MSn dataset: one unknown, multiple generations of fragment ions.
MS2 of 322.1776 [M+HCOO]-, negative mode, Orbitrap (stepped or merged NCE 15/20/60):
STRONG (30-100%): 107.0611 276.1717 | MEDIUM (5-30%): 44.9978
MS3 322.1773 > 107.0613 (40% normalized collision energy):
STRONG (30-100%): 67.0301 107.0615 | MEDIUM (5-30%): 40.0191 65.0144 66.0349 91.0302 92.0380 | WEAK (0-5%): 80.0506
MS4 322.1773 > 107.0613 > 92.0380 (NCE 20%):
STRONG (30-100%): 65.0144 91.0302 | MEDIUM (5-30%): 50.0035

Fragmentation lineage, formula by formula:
C16H24N3O4- -(C10H17NO4)-> C6H7N2- -(CH3)-> C5H4N2-
FORMULA	C15H23N3O2
SMILES	Cc1cc(NC(=O)NC2CC(C)(C)OC2(C)C)ccn1
NAME	1-(2-methylpyridin-4-yl)-3-(2,2,5,5-tetramethyloxolan-3-yl)urea
